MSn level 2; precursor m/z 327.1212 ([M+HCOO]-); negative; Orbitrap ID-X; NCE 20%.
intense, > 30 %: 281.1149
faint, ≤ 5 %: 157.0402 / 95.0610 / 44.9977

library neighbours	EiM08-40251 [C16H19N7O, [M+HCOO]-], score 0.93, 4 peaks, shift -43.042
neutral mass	282.1229
formula	C14H14N6O
fragments	281.1149 C14H13N6O-, 95.0610 C5H7N2-
groups	amide; benzene ring; pyrazole
smiles	CCn1cc(C(=O)Nc2ccc(-n3ccnn3)cc2)cn1
